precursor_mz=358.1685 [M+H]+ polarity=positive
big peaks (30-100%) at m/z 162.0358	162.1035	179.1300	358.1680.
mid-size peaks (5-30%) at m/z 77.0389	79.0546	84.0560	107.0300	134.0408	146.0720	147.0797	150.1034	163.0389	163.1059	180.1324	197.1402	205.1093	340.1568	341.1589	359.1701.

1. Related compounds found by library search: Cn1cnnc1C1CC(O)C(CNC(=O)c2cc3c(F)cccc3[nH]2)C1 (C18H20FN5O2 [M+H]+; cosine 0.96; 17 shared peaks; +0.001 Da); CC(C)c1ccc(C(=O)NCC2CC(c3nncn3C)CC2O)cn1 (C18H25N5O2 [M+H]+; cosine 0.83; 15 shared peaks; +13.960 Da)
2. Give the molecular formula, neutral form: C18H20FN5O2
3. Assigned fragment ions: 340.1568 C18H19FN5O+; 197.1402 C9H17N4O+; 162.0358 C9H5FNO+
4. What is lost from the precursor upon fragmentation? H2O (water) to 340.1568
5. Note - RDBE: 11
6. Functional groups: amide; alcohol; benzene ring; indole; aryl fluoride
7. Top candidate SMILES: Cn1cnnc1C1CC(O)C(CNC(=O)c2cc3cc(F)ccc3[nH]2)C1
8. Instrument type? Bruker timsTOF Pro 2
9. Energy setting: 20/40/60 eV combined
10. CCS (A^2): 188.6
